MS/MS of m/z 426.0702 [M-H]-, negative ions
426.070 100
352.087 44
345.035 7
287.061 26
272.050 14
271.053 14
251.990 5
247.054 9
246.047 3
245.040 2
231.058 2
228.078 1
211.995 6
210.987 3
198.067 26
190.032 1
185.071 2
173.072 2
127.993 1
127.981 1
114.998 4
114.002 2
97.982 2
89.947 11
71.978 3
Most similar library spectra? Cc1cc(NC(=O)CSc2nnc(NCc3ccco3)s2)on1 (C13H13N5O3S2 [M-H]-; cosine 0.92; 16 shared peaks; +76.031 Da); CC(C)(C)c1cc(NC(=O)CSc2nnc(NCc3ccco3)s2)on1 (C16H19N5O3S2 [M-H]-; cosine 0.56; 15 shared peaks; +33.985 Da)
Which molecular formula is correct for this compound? C19H17N5O3S2
Deduced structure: Cc1ccc(-c2cc(NC(=O)CSc3nnc(NCc4ccco4)s3)on2)cc1
Instrument: Bruker timsTOF Pro 2
Energy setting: 20/40/60 eV combined
Collision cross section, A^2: 203.5
